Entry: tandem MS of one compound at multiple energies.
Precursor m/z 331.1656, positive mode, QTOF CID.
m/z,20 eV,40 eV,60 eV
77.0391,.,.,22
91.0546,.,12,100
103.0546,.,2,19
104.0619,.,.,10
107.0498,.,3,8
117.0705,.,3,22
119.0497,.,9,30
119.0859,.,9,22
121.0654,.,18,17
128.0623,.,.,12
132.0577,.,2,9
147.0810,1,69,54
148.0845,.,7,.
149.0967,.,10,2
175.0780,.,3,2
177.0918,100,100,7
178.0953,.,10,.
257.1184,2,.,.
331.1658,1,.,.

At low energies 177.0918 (C11H13O2+) dominates the spectrum; 91.0546 (C7H7+) does so at high energies.
adduct	[M+H]+
fragments	177.0918 C11H13O2+, 149.0967 C10H13O+, 147.0810 C10H11O+, 128.0623 C10H8+, 121.0654 C8H9O+, 119.0859 C9H11+, 119.0497 C8H7O+, 117.0705 C9H9+
formula	C18H22N2O4
smiles	COc1cc2c(cc1CN(CC(N)=O)Cc1ccco1)OC(C)C2
